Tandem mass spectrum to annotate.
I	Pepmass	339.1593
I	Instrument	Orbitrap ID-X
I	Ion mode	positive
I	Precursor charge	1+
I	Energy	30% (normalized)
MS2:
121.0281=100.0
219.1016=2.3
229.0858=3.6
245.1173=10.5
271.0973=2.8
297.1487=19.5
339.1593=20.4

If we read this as [M+H]+, the neutral should be 339.1593 - 1.0073 = 338.1520 Da.
My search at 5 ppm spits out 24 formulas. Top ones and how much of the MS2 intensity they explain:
C21H22O4 +0.6 ppm, 100%
C14H22N6O2S -1.4 ppm, 88%
C16H23ClN4O2 +3.2 ppm, 95%
C15H23N4O3P +3.7 ppm, 98%
C15H23N4O3P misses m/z 271.0973; C21H22O4 gets it as C16H15O4+.
Fragment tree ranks C21H22O4 first (+0.6 ppm, RDBE 11).
Consistent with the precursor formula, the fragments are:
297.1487 C19H21O3+, loss of C2H2O
245.1173 C15H17O3+, loss of C6H6O
229.0858 C14H13O3+, loss of C7H10O
121.0281 C7H5O2+, loss of C14H18O2
Give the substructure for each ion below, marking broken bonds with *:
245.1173 *C(=O)C=Cc1cc(C(C)C(=C)C)c(O)cc1OC
121.0281 *C(=O)c1ccc(O)cc1
Natural-product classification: Shikimates and Phenylpropanoids; Flavonoids
Occurrence, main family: Fabaceae
The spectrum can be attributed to Licochalcone E, C21H22O4, C=C(C)C(C)c1cc(C=CC(=O)c2ccc(O)cc2)c(OC)cc1O.
Stereoisomers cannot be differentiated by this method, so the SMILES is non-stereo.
